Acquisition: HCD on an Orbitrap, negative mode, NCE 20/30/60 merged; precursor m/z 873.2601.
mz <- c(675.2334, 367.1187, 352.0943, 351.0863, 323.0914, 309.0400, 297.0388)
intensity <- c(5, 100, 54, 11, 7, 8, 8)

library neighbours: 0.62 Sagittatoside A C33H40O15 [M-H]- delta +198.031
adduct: [M+Cl]-
formula: C39H50O20
groups: phenol; alcohol; methoxy; glycoside; benzene ring; prenyl
smiles: COc1ccc(-c2oc3c(CC=C(C)C)c(OC4OC(CO)C(O)C(O)C4O)cc(O)c3c(=O)c2OC2OC(C)C(O)C(OC3OC(CO)C(O)C(O)C3O)C2O)cc1
name: Epimedin A1
reported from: Vancouveria hexandra
